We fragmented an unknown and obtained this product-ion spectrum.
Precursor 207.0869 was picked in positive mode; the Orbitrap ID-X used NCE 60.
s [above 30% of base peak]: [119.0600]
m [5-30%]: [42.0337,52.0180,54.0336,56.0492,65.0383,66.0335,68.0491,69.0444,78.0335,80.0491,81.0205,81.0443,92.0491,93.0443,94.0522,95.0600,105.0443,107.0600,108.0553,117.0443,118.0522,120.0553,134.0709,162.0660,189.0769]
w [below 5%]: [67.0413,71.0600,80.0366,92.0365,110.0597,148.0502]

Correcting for [M+H]+, the parent compound comes out at 207.0869 - 1.0073 = 206.0796 Da.
Within 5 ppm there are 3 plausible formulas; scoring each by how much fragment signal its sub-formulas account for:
C9H18OS2 -1.4 ppm, 0%
C8H14O6 +2.8 ppm, 0%
C9H10N4O2 -3.6 ppm, 100%
m/z 81.0443 -> C4H5N2+ (from C9H10N4O2); no match within C8H14O6.
Formula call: C9H10N4O2 | -3.6 ppm | RDBE 7
Candidate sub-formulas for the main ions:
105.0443 C6H5N2+, loss of C3H6N2O2
95.0600 C5H7N2+, loss of C4H4N2O2
93.0443 C5H5N2+, loss of C4H6N2O2
81.0443 C4H5N2+, loss of C5H6N2O2
69.0444 C3H5N2+, loss of C6H6N2O2
Proposed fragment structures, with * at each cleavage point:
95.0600 *c1c(C)nn(C)c1*
93.0443 *c1c(C)nn(C)c1*
69.0444 *n1cccn1
What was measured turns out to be C(=O)(O)c1c(C)nn(C)c1-n1cccn1, i.e. C9H10N4O2.
